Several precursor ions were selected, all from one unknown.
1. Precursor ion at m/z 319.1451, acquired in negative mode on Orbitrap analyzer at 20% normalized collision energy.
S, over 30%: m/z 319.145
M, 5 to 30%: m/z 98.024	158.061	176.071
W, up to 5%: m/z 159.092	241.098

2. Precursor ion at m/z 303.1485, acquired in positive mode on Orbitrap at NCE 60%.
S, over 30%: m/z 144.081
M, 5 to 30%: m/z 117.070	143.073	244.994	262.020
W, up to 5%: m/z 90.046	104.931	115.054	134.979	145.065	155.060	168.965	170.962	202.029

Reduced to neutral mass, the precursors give 320.1524 from 319.1451 as [M-H]-, 320.1518 from 303.1485 as [M+H-H2O]+.
{"formula": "C20H20N2O2", "fragments": "from the [M-H]- precursor, 241.098 C14H13N2O2-, 176.071 C10H10NO2-, 158.061 C10H8NO-, 98.024 C4H4NO2-", "smiles": "O=C(CCC(=O)c1ccccc1)NCCc1c[nH]c2ccccc12"}
